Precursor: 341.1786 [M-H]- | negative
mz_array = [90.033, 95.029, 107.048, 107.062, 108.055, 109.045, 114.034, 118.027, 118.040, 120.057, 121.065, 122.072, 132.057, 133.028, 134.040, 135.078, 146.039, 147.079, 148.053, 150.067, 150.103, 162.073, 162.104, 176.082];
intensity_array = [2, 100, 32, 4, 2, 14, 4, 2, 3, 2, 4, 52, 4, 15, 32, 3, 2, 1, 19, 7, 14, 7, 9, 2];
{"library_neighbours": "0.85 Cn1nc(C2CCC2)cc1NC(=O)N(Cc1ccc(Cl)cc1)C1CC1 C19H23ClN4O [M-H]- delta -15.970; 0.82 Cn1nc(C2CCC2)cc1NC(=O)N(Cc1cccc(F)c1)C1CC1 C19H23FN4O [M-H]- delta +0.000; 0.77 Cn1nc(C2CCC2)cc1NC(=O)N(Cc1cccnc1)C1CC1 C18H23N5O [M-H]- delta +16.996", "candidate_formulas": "C19H23FN4O (+0.8 ppm), C9H21F3N10O (+2.0 ppm), C11H22N10O3 (-5.1 ppm), C17H33Cl2FO (-9.9 ppm), C13H30N2O6S (+10.0 ppm); 43 CHNOPSFCl formulas within 10 ppm", "formula": "C19H23FN4O", "fragments": "148.053 C7H6N3O-; 134.040 C8H5FN-; 133.028 C6H3N3O-; 122.072 C6H8N3-; 95.029 C6H4F-", "name": "3-(3-cyclobutyl-1-methyl-1H-pyrazol-5-yl)-1-cyclopropyl-1-[(4-fluorophenyl)methyl]urea", "smiles": "Cn1nc(C2CCC2)cc1NC(=O)N(Cc1ccc(F)cc1)C1CC1", "instrument": "Bruker timsTOF Pro 2", "collision_energy": "60 eV", "ccs": "191.0"}
